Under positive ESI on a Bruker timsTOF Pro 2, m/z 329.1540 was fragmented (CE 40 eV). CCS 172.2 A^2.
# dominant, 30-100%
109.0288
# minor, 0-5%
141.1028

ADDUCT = [M+H]+
CANDIDATE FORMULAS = C23H20O2 (+1.2 ppm), C15H30ClFS2 (+1.8 ppm), C14H29ClO4S (-2.4 ppm), C15H24N2O4S (+3.2 ppm), C12H28N2O4S2 (-7.1 ppm); 52 CHNOPSFCl formulas within 10 ppm
FORMULA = C15H24N2O4S
FRAGMENTS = 109.0288 C6H5O2+
RDBE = 5
SMILES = c1cc(C(=O)N2CCCC(CNS(=O)(=O)C(C)C)C2)c(C)o1
NAME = N-{[1-(2-methylfuran-3-carbonyl)piperidin-3-yl]methyl}propane-2-sulfonamide
